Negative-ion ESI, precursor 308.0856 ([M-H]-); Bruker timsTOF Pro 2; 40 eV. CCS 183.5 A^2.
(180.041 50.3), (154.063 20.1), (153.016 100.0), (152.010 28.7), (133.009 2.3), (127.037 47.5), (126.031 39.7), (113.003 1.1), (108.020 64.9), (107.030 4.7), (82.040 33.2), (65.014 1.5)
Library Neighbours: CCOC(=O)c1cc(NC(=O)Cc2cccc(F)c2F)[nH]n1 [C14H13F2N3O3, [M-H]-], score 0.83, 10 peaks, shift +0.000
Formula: C14H13F2N3O3
Rdbe: 9
Smiles: CCOC(=O)c1cc(NC(=O)Cc2ccc(F)c(F)c2)[nH]n1
